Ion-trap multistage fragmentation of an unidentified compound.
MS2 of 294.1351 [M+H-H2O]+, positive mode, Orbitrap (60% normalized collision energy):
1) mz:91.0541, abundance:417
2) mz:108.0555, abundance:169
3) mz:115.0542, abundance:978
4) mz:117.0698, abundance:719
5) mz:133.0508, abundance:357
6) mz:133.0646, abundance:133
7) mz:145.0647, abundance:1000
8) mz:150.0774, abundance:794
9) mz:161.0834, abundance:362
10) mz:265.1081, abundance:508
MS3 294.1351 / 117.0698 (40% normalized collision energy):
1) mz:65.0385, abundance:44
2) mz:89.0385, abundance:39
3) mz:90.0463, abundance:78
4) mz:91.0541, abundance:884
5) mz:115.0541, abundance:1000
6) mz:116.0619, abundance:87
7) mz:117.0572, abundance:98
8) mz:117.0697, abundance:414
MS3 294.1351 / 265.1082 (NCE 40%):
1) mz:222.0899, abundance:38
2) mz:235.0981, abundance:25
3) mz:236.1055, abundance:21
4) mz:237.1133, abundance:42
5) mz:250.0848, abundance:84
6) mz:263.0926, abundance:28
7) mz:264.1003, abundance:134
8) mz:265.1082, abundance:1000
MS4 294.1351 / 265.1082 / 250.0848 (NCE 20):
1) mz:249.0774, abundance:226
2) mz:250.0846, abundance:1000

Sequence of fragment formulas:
C16H16N5O+, minus C7H7N5O gives C9H9+
C16H16N5O+, minus CH3N gives C15H13N4O+, minus CH3 gives C14H10N4O+
Question: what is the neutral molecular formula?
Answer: C16H17N5O2
Question: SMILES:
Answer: Cn1cnc2c(NCC(O)c3ccc4c(c3)CCO4)ncnc21
